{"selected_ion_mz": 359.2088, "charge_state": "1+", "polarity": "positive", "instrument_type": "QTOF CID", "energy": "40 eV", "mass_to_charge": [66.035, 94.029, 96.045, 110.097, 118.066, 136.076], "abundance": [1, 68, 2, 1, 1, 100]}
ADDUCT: [M+H]+
NEUTRAL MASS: 358.2005
PRECURSOR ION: C19H27N4O3+
FRAGMENTS: 136.076 C8H10NO+, 94.029 C5H4NO+
FORMULA: C19H26N4O3
RDBE: 9
GROUPS: amide; alcohol
SMILES: CC(C)n1cccc1C(=O)NCC1CC(c2nc(C3CC3)no2)CC1O
